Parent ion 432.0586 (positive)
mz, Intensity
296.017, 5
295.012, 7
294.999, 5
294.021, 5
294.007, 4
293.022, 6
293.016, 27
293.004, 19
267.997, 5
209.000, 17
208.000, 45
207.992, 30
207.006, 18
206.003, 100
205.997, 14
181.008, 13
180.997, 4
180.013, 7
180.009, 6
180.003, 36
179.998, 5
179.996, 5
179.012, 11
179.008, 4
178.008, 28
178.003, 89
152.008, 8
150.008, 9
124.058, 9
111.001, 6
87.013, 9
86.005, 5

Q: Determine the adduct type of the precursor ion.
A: [M+H]+
Q: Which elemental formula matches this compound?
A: C20H15ClFN3O3S
Q: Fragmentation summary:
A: 87.013 C3H5NS+; 86.005 C3H4NS+
Q: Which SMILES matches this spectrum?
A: c1ccc(F)cc1NC(=O)C1CSCN1C(=O)c1cc(-c2cccc(Cl)c2)no1
Q: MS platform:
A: Bruker timsTOF Pro 2
Q: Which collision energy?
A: 40 eV
Q: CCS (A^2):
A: 206.9
